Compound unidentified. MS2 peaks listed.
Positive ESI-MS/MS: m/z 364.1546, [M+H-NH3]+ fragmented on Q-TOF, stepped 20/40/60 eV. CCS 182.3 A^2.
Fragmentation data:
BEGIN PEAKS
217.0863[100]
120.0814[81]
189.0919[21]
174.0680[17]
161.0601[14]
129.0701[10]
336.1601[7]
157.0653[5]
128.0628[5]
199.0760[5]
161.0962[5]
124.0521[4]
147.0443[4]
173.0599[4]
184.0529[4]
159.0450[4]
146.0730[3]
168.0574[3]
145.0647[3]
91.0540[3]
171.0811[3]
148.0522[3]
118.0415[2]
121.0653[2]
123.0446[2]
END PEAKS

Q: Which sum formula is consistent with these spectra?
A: C22H24N2O4
Q: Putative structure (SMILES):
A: COc1ccc2c(c1)C1(CCO2)CC1C(=O)NC(C)(C(N)=O)c1ccccc1
